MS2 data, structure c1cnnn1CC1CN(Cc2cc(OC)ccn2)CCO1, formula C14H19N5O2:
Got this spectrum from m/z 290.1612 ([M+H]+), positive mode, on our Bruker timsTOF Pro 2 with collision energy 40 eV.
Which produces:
strong (>30%): 122.061 123.068
medium (5-30%): 84.045 92.050 94.066 110.061 136.076 148.074 149.073 150.090 163.088 165.103
